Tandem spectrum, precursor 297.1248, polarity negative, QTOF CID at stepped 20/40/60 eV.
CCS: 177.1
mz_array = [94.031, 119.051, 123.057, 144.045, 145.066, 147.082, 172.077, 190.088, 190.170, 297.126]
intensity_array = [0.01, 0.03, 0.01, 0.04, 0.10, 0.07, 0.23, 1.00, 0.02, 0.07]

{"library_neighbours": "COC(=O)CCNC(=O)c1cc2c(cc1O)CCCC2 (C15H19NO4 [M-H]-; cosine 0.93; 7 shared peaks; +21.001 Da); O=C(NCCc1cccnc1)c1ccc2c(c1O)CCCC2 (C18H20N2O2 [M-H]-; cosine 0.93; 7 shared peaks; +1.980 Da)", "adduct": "[M-H]-", "formula": "C17H18N2O3", "smiles": "O=C(NCc1ccc(O)nc1)c1ccc2c(c1O)CCCC2", "name": "1-hydroxy-N-[(6-hydroxypyridin-3-yl)methyl]-5,6,7,8-tetrahydronaphthalene-2-carboxamide"}
